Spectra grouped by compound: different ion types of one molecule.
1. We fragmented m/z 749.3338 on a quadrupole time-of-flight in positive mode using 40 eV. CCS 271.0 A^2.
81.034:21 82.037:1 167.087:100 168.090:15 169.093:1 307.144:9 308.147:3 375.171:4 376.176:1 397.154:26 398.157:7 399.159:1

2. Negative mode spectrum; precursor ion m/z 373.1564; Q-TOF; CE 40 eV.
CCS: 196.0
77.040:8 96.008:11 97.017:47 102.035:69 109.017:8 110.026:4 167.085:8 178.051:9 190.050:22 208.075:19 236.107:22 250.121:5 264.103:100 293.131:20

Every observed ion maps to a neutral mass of 374.1633 from 749.3338 as [2M+H]+; 374.1637 from 373.1564 as [M-H]-.
Molecular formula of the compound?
C23H22N2O3
Formula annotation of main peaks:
from the [2M+H]+ precursor, 375.171 C23H23N2O3+; 307.144 C19H19N2O2+; 167.087 C13H11+; 81.034 C5H5O+
Canonical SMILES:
O=C(NC(c1ccccc1)c1ccccc1)C1CC(=O)N(Cc2ccco2)C1
